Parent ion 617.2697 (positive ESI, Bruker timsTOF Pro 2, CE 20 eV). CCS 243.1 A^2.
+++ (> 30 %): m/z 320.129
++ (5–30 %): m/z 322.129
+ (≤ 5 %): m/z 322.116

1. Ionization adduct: [2M+Na]+
2. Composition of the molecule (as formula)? C15H23NO3S
3. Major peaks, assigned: 320.129 C15H23NNaO3S+
